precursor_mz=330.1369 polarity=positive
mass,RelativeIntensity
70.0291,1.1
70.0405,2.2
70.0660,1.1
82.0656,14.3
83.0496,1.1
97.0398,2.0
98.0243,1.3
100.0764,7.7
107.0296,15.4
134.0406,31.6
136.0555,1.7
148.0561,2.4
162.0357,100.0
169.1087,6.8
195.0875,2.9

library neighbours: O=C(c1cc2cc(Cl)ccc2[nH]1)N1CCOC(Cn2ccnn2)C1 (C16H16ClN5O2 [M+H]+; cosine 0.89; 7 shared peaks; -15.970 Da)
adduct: [M+H]+
formula: C16H16FN5O2
smiles: O=C(c1cc2c(F)cccc2[nH]1)N1CCC(O)(Cn2ccnn2)C1
name: 1-(4-fluoro-1H-indole-2-carbonyl)-3-[(1H-1,2,3-triazol-1-yl)methyl]pyrrolidin-3-ol
instrument: Bruker timsTOF Pro 2
collision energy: 40 eV
ccs: 176.2
